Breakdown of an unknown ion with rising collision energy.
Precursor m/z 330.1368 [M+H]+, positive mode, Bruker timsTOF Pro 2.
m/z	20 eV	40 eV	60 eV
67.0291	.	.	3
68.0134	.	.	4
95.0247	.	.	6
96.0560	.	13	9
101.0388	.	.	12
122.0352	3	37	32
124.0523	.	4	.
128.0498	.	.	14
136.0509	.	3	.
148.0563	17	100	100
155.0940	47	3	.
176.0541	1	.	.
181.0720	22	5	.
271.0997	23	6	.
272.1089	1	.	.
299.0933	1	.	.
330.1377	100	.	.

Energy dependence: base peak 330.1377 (C16H17FN5O2+) at low CE -> 148.0563 (C9H7FN+) at high CE.
What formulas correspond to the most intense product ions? 271.0997 C14H12FN4O+, 181.0720 C7H9N4O2+, 148.0563 C9H7FN+, 128.0498 C9H6N+, 122.0352 C5H4N3O+, 101.0388 C8H5+, 96.0560 C4H6N3+. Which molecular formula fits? C16H16FN5O2. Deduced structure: CNC(=O)Cn1cc(NC(=O)Cc2c[nH]c3cc(F)ccc23)cn1.
